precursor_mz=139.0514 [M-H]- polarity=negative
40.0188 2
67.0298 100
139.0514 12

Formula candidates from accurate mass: C6H8N2O2 (+0.7 ppm)
Suggest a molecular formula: C6H8N2O2
Peak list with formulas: 67.0298 C3H3N2-
Compound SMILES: O=C(O)CCn1ccnc1
Instrument: Orbitrap ID-X
Energy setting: stepped or merged NCE 15/20/60
